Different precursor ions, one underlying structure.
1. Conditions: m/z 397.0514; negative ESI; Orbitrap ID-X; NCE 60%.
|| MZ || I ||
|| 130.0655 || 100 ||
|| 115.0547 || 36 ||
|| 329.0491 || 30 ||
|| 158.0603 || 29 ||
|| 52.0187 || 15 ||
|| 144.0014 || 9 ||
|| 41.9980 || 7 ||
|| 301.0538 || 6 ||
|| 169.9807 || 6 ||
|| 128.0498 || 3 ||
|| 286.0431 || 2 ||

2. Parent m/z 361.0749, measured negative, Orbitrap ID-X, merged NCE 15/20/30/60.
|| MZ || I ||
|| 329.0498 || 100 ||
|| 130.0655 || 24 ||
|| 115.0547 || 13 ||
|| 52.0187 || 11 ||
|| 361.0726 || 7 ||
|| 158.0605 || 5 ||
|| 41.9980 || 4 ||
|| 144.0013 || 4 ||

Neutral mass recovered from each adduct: 362.0820 from 397.0514 as [M+Cl]-, 362.0822 from 361.0749 as [M-H]-.
formula	C18H16ClFN2O3
fragments	from the [M+Cl]- precursor, 329.0491 C17H11ClFN2O2-; 158.0603 C10H8NO-; 130.0655 C9H8N-; 115.0547 C9H7-; 52.0187 C3H2N-
smiles	c1ccc2c(c1)CCN(C(=O)OC)C2C(=O)Nc1ccc(F)c(Cl)c1
